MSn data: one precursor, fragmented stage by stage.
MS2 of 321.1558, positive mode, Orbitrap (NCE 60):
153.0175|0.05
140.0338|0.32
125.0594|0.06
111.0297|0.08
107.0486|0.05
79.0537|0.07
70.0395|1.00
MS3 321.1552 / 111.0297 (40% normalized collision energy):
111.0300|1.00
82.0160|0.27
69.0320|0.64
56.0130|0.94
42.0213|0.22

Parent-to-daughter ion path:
C15H21N4O4+, minus C12H18O3 gives C3H3N4O+
Question: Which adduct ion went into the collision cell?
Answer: [M+H]+
Question: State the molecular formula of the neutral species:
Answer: C15H20N4O4
Question: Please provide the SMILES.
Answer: CCOc1cc(C(=O)Nn2cnnc2)cc(OCC)c1OCC
